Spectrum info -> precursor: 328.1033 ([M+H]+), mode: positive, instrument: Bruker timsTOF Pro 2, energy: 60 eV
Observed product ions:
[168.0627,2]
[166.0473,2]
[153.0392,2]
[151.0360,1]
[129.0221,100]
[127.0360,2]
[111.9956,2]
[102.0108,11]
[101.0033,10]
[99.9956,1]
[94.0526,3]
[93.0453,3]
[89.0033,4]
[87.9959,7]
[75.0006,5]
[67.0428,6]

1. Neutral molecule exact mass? 327.0950
2. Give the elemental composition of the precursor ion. C15H17ClF2N3O+
3. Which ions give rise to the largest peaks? 101.0033 C7HO+, 67.0428 C4H5N+
4. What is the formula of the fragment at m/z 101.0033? C7HO+
5. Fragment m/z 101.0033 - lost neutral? C8H16ClF2N3
6. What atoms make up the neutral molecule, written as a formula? C15H16ClF2N3O
7. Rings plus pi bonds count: 8
8. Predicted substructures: tertiary amine, benzene ring, morpholine, pyrazole, aryl fluoride, aryl chloride
9. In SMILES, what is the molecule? Cn1cc(Cl)c(CN2CCOC(c3ccc(F)cc3F)C2)n1
